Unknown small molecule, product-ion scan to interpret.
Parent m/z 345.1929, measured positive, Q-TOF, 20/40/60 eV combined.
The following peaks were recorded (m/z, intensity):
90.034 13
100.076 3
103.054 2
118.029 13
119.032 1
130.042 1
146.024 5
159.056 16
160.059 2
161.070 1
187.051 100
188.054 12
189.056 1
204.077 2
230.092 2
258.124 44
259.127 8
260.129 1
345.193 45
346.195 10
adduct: [M+H]+
formula: C18H24N4O3
groups: amide; tertiary amine; benzene ring; morpholine
smiles: Cc1nnc(-c2cccc(C(=O)NC(C)CCN3CCOCC3)c2)o1
name: 3-(5-methyl-1,3,4-oxadiazol-2-yl)-N-[4-(morpholin-4-yl)butan-2-yl]benzamide
